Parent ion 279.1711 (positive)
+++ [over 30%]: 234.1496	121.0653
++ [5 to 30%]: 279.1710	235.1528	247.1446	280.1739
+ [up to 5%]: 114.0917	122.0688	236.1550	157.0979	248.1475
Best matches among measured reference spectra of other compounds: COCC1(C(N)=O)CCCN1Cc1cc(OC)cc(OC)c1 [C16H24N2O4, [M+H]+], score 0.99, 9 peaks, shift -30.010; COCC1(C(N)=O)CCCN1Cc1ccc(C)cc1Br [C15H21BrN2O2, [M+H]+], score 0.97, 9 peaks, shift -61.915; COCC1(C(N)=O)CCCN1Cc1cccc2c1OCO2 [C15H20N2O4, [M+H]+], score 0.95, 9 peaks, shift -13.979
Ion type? [M+H]+
So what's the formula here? C15H22N2O3
Assign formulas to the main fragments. 247.1446 C14H19N2O2+, 234.1496 C14H20NO2+, 121.0653 C8H9O+, 114.0917 C6H12NO+
Translate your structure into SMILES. COCC1(C(N)=O)CCCN1Cc1cccc(OC)c1
Instrument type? Bruker timsTOF Pro 2
Energy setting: 20 eV
CCS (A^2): 164.2
